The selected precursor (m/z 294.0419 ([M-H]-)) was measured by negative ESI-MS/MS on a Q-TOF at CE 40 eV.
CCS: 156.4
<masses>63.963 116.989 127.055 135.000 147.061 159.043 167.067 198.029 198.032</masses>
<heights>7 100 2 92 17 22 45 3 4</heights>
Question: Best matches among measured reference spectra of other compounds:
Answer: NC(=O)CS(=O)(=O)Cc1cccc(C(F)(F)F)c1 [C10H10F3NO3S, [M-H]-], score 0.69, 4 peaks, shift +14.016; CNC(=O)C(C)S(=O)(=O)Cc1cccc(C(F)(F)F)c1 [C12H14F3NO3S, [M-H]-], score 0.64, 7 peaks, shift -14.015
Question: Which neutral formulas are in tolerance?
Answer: C11H12F3NO3S (+0.6 ppm), C9H7ClFN9 (-1.8 ppm), C9H9F4N5S (-7.8 ppm), C17H10FNOS (+8.3 ppm); 51 CHNOPSFCl formulas within 10 ppm
Question: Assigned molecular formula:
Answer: C11H12F3NO3S
Question: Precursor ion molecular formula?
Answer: C11H11F3NO3S-
Question: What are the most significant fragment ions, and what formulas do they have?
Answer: 159.043 C8H6F3-; 135.000 C3H5NO3S-; 116.989 C3H3NO2S-; 63.963 O2S-
Question: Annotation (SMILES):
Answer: C(C)(C(N)=O)S(=O)(=O)Cc1cccc(C(F)(F)F)c1
